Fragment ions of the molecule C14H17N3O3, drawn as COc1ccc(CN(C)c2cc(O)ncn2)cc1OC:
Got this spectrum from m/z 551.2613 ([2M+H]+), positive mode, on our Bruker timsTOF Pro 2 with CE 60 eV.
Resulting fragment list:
       m/z     Height        ion
--------------------------------
  108.0554        101    C5H6N3+
  138.0677        123   C6H8N3O+
  151.0745        999   C9H11O2+
Ion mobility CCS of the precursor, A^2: 217.1
